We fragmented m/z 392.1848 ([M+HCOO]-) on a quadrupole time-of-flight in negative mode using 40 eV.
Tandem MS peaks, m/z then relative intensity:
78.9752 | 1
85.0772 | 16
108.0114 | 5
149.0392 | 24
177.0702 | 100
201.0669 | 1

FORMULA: C15H29N3O4S
SMILES: C(=O)(NC1CC(C)(C)OC1(C)C)N1CCN(S(=O)(=O)CC)CC1
